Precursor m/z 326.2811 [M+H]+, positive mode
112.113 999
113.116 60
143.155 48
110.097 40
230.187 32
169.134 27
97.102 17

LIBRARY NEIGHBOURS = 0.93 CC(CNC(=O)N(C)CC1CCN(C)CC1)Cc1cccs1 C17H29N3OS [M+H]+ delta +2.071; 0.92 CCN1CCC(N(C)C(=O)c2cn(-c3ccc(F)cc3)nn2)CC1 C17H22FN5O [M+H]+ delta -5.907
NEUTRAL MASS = 325.2729
CANDIDATE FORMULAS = C18H35N3O2 (+2.8 ppm), C11H32FN9O (+7.5 ppm), C13H33F2N7 (-8.4 ppm), C23H35N (-9.6 ppm)
FORMULA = C18H35N3O2
PRECURSOR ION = C18H36N3O2+
FRAGMENTS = 143.155 C8H19N2+, 112.113 C7H14N+, 110.097 C7H12N+
RDBE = 3
SMILES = CC1CCCCC1OCCNC(=O)N(C)CC1CCN(C)CC1
INSTRUMENT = Bruker timsTOF Pro 2
COLLISION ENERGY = 40 eV
CCS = 186.9
